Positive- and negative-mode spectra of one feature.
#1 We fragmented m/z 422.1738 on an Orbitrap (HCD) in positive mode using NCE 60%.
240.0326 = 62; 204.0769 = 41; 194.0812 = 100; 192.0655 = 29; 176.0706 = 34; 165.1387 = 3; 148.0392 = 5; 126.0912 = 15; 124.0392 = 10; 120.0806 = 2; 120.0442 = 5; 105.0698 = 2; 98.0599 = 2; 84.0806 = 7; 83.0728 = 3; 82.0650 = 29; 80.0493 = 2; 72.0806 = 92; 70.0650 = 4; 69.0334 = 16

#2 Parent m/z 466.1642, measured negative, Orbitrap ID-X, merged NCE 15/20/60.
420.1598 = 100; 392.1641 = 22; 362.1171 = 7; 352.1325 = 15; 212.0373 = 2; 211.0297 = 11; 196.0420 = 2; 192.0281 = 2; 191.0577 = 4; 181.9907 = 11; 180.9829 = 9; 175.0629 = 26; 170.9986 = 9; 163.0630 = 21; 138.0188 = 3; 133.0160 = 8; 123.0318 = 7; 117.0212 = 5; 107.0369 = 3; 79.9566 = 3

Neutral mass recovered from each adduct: 421.1665 from 422.1738 as [M+H]+; 421.1660 from 466.1642 as [M+HCOO]-.
{"formula": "C20H27N3O5S", "fragments": "from the [M+H]+ precursor, 240.0326 C10H10NO4S+; 176.0706 C10H10NO2+; 82.0650 C5H8N+; 72.0806 C4H10N+; 69.0334 C4H5O+", "name": "2-ETHYL-6-{[4-(PYRROLIDINE-1-CARBONYL)PIPERIDIN-1-YL]SULFONYL}-3,4-DIHYDRO-2H-1,4-BENZOXAZIN-3-ONE", "smiles": "CCC1Oc2ccc(S(=O)(=O)N3CCC(C(=O)N4CCCC4)CC3)cc2NC1=O"}
